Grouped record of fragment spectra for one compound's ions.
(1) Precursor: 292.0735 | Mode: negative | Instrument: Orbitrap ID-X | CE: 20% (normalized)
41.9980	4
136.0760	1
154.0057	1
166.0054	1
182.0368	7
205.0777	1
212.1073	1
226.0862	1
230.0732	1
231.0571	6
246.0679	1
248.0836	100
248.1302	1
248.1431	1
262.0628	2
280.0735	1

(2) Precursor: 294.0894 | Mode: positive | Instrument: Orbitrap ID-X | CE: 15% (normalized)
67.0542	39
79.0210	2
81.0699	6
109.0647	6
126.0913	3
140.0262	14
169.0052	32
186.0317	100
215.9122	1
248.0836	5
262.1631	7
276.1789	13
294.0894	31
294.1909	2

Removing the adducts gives 293.0808 from 292.0735 as [M-H]-; 293.0821 from 294.0894 as [M+H]+.
Q: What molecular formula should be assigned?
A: C15H16ClNO3
Q: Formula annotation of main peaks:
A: from the [M+H]+ precursor, 186.0317 C8H9ClNO2+; 169.0052 C8H6ClO2+; 140.0262 C7H7ClN+; 81.0699 C6H9+; 67.0542 C5H7+
Q: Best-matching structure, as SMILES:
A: O=C(CC1C=CCC1)NC(C(=O)O)c1ccc(Cl)cc1
